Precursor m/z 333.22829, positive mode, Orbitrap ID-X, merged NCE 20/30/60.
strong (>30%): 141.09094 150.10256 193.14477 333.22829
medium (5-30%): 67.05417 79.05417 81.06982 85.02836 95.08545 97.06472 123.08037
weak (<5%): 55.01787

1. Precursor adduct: [M+H]+
2. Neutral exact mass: 332.2212
3. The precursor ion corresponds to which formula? C18H29N4O2+
4. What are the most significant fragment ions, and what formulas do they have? 193.14477 C10H17N4+; 150.10256 C8H12N3+; 141.09094 C8H13O2+; 123.08037 C8H11O+; 97.06472 C6H9O+; 95.08545 C7H11+; 81.06982 C6H9+; 67.05417 C5H7+
5. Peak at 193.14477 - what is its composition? C10H17N4+
6. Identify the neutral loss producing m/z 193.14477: C8H12O2
7. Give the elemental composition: C18H28N4O2
8. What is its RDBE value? 7
9. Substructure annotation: amide, aniline nitrogen, piperazine, pyrazole
10. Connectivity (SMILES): C1CCCOC1CCC(=O)N1CCN(c2cc(C3CC3)[nH]n2)CC1
